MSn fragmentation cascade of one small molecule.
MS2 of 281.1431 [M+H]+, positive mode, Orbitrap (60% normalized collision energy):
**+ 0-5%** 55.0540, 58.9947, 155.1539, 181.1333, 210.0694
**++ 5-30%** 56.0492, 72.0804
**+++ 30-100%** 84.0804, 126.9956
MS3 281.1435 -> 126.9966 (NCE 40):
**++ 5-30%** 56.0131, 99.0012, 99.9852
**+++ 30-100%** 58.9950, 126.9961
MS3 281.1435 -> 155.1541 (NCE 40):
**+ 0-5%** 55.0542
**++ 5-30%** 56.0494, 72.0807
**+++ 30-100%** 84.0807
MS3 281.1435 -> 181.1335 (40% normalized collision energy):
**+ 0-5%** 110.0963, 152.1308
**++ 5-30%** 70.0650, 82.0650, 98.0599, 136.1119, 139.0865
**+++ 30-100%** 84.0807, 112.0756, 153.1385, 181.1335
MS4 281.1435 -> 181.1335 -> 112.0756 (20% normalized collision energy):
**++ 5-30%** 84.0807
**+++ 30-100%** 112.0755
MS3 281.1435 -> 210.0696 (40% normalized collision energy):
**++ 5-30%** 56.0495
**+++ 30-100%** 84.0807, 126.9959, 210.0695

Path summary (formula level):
C13H21N4OS+ -(C9H18N2)-> C4H3N2OS+
C13H21N4OS+ -(C4H2N2OS)-> C9H19N2+
C13H21N4OS+ -(C3H4N2S)-> C10H17N2O+ -(C4H7N)-> C6H10NO+
C13H21N4OS+ -(C4H9N)-> C9H12N3OS+
State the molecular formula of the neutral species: C13H20N4OS. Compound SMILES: O=C(Nc1nccs1)N1CCCC1CN1CCCC1. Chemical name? 2-[(pyrrolidin-1-yl)methyl]-N-(1,3-thiazol-2-yl)pyrrolidine-1-carboxamide.
